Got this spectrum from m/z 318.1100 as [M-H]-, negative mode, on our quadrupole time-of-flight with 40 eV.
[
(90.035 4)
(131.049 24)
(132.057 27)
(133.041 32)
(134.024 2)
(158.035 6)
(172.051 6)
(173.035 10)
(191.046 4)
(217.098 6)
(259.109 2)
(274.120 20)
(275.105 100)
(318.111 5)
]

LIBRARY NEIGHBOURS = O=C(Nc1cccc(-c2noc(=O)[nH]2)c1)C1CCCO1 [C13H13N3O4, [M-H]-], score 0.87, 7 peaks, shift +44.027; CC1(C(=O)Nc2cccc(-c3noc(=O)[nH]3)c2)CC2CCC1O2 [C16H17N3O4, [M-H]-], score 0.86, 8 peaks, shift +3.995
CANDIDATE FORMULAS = C15H17N3O5 (+1.4 ppm), C18H16F3NO (-3.5 ppm), C10H17F4N3O4 (+5.5 ppm), C8H22FN5O3S2 (+7.7 ppm); 50 CHNOPSFCl formulas within 10 ppm
FORMULA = C15H17N3O5
FRAGMENTS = 275.105 C14H15N2O4-, 274.120 C14H16N3O3-, 172.051 C9H6N3O-, 133.041 C7H5N2O-, 132.057 C7H6N3-
RDBE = 9
SMILES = O=C(COCC1CCCO1)Nc1cccc(-c2noc(=O)[nH]2)c1
